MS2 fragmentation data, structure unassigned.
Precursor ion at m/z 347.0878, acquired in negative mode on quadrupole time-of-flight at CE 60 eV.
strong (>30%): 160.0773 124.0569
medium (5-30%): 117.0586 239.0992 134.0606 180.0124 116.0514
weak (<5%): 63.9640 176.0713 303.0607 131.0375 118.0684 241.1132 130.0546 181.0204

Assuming [M-H]-, subtracting the adduct gives 347.0878 + 1.0073 = 348.0951 Da for the neutral.
Searched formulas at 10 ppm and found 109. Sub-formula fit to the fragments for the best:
C10H17FN8OS2 0.0 ppm, 99%
C14H18F2N2O4S -1.3 ppm, 100%
C17H17FN2O3S +2.0 ppm, 100%
The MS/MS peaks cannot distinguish C17H17FN2O3S from C14H18F2N2O4S. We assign C17H17FN2O3S (+2.0 ppm error, RDBE 10).
Assigned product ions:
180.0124 C8H6NO2S-, loss of C9H10FNO
160.0773 C10H10NO-, loss of C7H6FNO2S
134.0606 C8H8NO-, loss of C9H8FNO2S
124.0569 C7H7FN-, loss of C10H9NO3S
117.0586 C8H7N-, loss of C9H9FNO3S
Product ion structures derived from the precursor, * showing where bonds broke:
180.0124 *N1CCc2ccc(S(*)(=O)=O)cc21
160.0773 *c1ccc2c(c1)N(C(C)=O)CC2
124.0569 *Nc1ccc(F)cc1C
117.0586 *c1ccc2c(c1)N(*)CC2
Verdict: 1-acetyl-N-(4-fluoro-2-methylphenyl)-2,3-dihydro-1H-indole-6-sulfonamide, formula C17H17FN2O3S, SMILES CC(=O)N1CCc2ccc(S(=O)(=O)Nc3ccc(F)cc3C)cc21.
